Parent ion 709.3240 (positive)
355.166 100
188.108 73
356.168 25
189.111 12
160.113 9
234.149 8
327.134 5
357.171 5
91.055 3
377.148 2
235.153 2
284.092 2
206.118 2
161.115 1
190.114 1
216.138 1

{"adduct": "[2M+H]+", "formula": "C20H22N2O4", "diagnostic_ions": "91.055 = benzyl/tropylium", "smiles": "CCOc1ncccc1C(=O)OCc1ccc(C(=O)N2CCCC2)cc1", "instrument": "Bruker timsTOF Pro 2", "collision_energy": "20/40/60 eV combined", "ccs": "254.7"}
